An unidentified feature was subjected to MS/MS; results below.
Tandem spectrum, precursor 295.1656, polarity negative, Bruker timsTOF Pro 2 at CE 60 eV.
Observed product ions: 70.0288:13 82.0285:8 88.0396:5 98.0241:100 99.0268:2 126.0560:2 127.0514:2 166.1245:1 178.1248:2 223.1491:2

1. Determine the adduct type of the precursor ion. [M-H]-
2. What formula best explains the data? C15H24N2O4
3. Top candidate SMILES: C1(C(=O)NCCC(=O)O)CC(=O)N(C2CCCCCC2)C1
